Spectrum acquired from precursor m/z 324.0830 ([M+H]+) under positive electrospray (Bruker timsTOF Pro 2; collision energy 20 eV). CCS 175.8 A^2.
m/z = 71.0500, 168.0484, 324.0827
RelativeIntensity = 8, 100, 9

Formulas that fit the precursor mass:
C11H13ClF3N5O (-1.1 ppm), C16H18ClNO2S (+3.2 ppm), C8H17Cl2F2N5O2 (+9.2 ppm); 75 CHNOPSFCl formulas within 10 ppm
Top-ranked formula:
C16H18ClNO2S
Which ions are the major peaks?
168.0484 C8H10NOS+; 71.0500 C4H7O+
In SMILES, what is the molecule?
CCc1cc(OCc2csc(C3CCCO3)n2)ccc1Cl
